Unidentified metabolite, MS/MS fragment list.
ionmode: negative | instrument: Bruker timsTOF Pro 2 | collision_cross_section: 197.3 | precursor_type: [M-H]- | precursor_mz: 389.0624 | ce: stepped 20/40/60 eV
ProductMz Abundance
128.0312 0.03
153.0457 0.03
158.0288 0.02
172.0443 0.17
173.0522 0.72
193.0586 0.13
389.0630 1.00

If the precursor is [M-H]-, then M = 389.0624 + 1.0073 = 390.0697 Da.
208 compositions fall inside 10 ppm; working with C18H13ClF2N4O2 (+0.4 ppm; RDBE 13).
Here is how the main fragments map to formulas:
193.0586 C10H7F2N2-, loss of C8H5ClN2O2
173.0522 C10H6FN2-, loss of C8H6ClFN2O2
Matched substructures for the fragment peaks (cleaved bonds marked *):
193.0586 *c1cc(C)n(-c2ccc(F)cc2F)n1
The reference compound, Cc1cc(C(=O)Nc2ccc(C(N)=O)c(Cl)c2)nn1-c1ccc(F)cc1F, has the formula C18H13ClF2N4O2.
